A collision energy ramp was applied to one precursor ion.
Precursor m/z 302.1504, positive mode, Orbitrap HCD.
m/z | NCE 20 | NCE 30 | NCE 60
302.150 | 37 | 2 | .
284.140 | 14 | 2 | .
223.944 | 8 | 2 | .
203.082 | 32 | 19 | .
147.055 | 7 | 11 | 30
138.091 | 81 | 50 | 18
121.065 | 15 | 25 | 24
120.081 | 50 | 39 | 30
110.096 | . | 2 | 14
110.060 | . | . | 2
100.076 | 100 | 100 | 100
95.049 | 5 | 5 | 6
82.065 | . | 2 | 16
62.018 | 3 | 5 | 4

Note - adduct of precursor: [M+H]+. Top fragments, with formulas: 284.140 C16H18N3O2+, 203.082 C11H11N2O2+, 147.055 C8H7N2O+, 138.091 C8H12NO+, 121.065 C8H9O+, 120.081 C8H10N+, 110.096 C7H12N+, 100.076 C5H10NO+. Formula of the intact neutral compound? C16H19N3O3. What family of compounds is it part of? Diazanaphthalenes. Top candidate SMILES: O=C(CC1NCCCC1O)Cn1cnc2ccccc2c1=O. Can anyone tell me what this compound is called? Febrifugine.
